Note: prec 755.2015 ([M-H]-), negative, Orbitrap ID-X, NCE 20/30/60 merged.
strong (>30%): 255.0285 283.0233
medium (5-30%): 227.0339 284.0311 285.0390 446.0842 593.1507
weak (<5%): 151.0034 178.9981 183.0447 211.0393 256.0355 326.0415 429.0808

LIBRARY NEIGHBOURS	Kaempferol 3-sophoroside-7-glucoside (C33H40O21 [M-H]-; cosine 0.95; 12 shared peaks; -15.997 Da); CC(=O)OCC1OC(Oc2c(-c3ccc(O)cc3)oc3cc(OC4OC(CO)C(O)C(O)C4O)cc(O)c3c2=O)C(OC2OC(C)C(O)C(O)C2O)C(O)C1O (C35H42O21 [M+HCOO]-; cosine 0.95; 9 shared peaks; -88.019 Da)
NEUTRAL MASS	756.2113
FORMULA	C33H40O20
CLASS	Phenylpropanoids and polyketides > Flavonoids > Flavonoid glycosides
SMILES	CC1OC(OC2C(Oc3c(-c4ccc(O)cc4)oc4cc(OC5OC(CO)C(O)C(O)C5O)cc(O)c4c3=O)OC(CO)C(O)C2O)C(O)C(O)C1O
NAME	Kaempferol 3-O-neohesperidoside 7-O-glucoside
REPORTED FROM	Blackstonia perfoliata, Allium ursinum and 1 more
